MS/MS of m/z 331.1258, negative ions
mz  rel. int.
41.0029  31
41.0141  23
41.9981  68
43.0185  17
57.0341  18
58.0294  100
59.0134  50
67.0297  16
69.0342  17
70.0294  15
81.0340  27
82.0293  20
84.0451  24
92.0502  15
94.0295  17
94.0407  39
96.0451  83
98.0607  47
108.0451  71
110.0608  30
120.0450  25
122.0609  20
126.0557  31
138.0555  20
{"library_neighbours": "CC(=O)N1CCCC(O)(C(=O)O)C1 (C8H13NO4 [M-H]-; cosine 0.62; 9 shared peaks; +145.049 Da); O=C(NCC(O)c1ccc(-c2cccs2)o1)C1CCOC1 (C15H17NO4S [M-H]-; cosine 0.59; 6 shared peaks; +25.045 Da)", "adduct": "[M-H]-", "candidate_formulas": "C10H22F2N4O4S (+0.3 ppm), C12H20N4O7 (-0.4 ppm), C18H18F2N2O2 (-1.7 ppm); 33 CHNOPSFCl formulas within 5 ppm", "formula": "C12H20N4O7", "rdbe": "5", "class": "Carboxylic acids and derivatives / Carboxylic acid derivatives", "groups": "carboxylic acid, amide, alcohol, guanidine", "smiles": "CC(=O)NC1C(N=C(N)N)C=C(C(=O)O)OC1C(O)C(O)CO", "name": "Zanamivir", "instrument": "Orbitrap ID-X", "collision_energy": "60% (normalized)"}
